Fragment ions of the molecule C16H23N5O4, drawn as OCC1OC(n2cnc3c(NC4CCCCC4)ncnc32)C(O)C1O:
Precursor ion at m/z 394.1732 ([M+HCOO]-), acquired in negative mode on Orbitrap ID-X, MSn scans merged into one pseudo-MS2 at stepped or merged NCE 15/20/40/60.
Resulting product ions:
44.998 16
106.028 3
107.036 3
132.031 7 C5H2N5-
133.039 28 C5H3N5-
134.047 13 C5H4N5-
216.125 100 C11H14N5-
348.167 7 C16H22N5O4-
394.173 4
